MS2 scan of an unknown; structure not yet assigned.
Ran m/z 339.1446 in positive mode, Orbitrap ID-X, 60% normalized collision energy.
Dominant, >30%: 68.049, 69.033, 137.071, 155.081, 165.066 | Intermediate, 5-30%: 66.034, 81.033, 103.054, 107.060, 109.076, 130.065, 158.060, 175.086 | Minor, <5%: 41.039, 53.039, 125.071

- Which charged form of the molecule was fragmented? [M+H]+
- Enter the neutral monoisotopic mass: 338.1379
- Parent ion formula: C18H19N4O3+
- Annotate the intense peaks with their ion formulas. 165.066 C8H9N2O2+, 158.060 C10H8NO+, 137.071 C7H9N2O+, 107.060 C6H7N2+, 69.033 C4H5O+
- What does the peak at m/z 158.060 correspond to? C10H8NO+
- Which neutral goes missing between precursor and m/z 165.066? C10H10N2O
- Which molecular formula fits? C18H18N4O3
- Equivalents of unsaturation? 12
- Structural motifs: amide; pyridine; furan; pyrimidine
- In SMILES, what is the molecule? Cc1ncn(CC(=O)NCc2cncc(-c3ccco3)c2)c(=O)c1C
